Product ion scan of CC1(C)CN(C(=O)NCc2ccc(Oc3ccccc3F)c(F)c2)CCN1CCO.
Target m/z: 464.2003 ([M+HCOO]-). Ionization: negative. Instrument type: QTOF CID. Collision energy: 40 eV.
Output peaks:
# mass|int
164.015|7
165.023|12
205.046|22
232.058|12
260.053|100
418.195|40
Collision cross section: 212.6
